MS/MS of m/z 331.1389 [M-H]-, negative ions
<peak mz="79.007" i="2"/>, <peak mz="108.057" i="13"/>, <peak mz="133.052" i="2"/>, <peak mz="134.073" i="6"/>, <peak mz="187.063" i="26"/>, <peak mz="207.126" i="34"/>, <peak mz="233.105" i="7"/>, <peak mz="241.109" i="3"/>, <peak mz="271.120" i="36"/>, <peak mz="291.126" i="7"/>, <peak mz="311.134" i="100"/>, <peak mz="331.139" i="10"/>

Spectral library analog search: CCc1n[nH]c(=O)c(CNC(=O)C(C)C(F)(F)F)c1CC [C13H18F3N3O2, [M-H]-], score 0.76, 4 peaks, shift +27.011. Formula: C14H19F3N4O2. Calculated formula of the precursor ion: C14H18F3N4O2-. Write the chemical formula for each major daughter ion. 311.134 C14H17F2N4O2-, 271.120 C14H15N4O2-, 207.126 C10H15N4O-. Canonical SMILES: Cc1nccc(NC2COCCC2NC(=O)CCC(F)(F)F)n1. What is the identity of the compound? 4,4,4-trifluoro-N-[(3S,4S)-3-[(2-methylpyrimidin-4-yl)amino]oxan-4-yl]butanamide. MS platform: Bruker timsTOF Pro 2. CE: 20/40/60 eV combined. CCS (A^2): 176.8.
